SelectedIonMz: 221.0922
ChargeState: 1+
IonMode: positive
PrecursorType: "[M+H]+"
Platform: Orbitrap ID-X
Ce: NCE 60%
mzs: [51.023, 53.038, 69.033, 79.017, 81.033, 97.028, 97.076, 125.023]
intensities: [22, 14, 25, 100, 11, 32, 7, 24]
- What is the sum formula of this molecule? C11H12N2O3
- Please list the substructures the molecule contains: carboxylic acid, furan, pyrazole
- Which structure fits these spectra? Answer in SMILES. Cc1cc(C)n(Cc2ccc(C(=O)O)o2)n1
